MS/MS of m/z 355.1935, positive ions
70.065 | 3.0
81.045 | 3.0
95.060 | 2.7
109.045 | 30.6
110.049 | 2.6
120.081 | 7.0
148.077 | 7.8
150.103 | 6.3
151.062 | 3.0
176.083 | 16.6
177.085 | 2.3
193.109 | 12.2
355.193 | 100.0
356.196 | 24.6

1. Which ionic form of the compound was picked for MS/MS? [M+H]+
2. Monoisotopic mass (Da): 354.1856
3. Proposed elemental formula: C20H23FN4O
4. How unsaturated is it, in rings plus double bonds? 11
5. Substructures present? amide, benzene ring, pyrrolidine, aryl fluoride
6. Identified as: N-[3-(4-fluorophenyl)cyclopentyl]-6-(pyrrolidin-1-yl)pyridazine-3-carboxamide
7. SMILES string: O=C(NC1CCC(c2ccc(F)cc2)C1)c1ccc(N2CCCC2)nn1
8. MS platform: Bruker timsTOF Pro 2
9. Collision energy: 20/40/60 eV combined
10. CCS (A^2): 184.1
